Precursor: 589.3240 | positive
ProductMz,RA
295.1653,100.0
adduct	[2M+H]+
neutral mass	294.1580
formula	C15H22N2O4
fragments	295.1653 C15H23N2O4+
instrument	Bruker timsTOF Pro 2
collision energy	20 eV
ccs	230.5
